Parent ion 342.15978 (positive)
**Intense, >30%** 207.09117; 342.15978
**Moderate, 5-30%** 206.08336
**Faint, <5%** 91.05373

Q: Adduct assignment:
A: [M+H]+
Q: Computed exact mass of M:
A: 341.1528
Q: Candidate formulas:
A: C22H19N3O (-0.9 ppm), C14H23N5O3S (+1.0 ppm), C16H24ClF4N (-2.5 ppm); 23 CHNOPSFCl formulas within 5 ppm
Q: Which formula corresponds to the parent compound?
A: C22H19N3O
Q: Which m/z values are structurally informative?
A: 91.05373 = benzyl/tropylium
Q: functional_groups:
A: amide; benzene ring; imidazole
Q: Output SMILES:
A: c12ccccc1nc(C(NC(=O)Cc1ccccc1)c1ccccc1)[nH]2
Q: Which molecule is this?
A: N-[1H-benzimidazol-2-yl(phenyl)methyl]-2-phenylacetamide
Q: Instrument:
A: Orbitrap ID-X
Q: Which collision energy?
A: stepped or merged NCE 20/30/60
